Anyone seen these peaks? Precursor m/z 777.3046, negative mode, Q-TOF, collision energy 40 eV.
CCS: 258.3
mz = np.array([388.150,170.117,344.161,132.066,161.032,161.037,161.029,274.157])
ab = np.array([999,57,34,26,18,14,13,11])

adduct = [2M-H]-
formula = C17H22F3N3O4
rdbe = 7
groups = carboxylic acid; amide; methoxy; pyridine; piperidine; trifluoromethyl
smiles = C1CCN(c2ncccc2C(F)(F)F)CC1C(=O)N(CCOC)CC(=O)O
